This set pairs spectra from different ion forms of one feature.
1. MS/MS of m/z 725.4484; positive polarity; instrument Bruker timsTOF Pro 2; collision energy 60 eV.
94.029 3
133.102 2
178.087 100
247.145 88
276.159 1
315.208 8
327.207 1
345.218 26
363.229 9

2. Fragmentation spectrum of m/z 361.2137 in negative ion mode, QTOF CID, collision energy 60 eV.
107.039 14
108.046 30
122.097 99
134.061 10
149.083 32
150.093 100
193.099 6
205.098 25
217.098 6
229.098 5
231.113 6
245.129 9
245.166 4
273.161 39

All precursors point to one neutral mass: 362.2206 from 725.4484 as [2M+H]+; 362.2210 from 361.2137 as [M-H]-.
formula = C20H30N2O4
fragments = from the [2M+H]+ precursor, 363.229 C20H31N2O4+; 345.218 C20H29N2O3+; 315.208 C19H27N2O2+; 247.145 C14H19N2O2+; 178.087 C10H12NO2+
smiles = CC(C)Cc1cc(C(=O)N2CCCC2C2COCCC2(C)O)cc(O)n1
